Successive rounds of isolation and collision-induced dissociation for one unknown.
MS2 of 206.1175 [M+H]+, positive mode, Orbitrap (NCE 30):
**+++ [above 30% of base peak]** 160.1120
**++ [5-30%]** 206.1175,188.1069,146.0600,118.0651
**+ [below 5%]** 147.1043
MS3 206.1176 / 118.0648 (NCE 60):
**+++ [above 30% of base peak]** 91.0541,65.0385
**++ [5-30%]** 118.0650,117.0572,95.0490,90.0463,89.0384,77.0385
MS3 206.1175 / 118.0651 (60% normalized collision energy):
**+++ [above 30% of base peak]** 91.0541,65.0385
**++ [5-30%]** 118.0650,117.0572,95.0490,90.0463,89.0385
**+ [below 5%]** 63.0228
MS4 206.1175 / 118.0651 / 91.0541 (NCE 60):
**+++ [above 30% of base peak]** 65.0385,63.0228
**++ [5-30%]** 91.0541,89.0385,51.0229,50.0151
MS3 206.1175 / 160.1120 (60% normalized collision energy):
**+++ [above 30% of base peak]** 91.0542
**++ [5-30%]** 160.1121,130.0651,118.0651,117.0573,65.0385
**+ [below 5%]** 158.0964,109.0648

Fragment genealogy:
C12H16NO2+, minus C4H8O2 gives C8H8N+, minus CHN gives C7H7+
C12H16NO2+, minus CH2O2 gives C11H14N+
Formula: C12H15NO2
Smiles: O=C(O)Cc1ccccc1N1CCCC1
